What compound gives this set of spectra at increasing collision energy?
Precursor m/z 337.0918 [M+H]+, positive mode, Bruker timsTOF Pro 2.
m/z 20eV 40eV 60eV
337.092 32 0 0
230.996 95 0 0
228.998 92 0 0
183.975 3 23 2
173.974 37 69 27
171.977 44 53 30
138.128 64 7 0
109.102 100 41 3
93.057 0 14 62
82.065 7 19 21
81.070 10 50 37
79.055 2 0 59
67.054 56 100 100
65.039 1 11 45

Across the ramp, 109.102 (C8H13+) is the base peak at the low end and 67.054 (C5H7+) at the high end.
1. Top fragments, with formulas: 228.998 C8H10BrN2O+, 183.975 C7H7BrN+, 171.977 C6H7BrN+, 138.128 C9H16N+, 109.102 C8H13+, 93.057 C6H7N+, 82.065 C5H8N+, 81.070 C6H9+
2. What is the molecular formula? C16H21BrN2O
3. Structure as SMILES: CC(NCC(=O)Nc1cccc(Br)c1)C1CC1C1CC1
4. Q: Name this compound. rac-2-({1-[(1R,2S)-[1,1'-bi(cyclopropane)]-2-yl]ethyl}amino)-N-(3-bromophenyl)acetamide
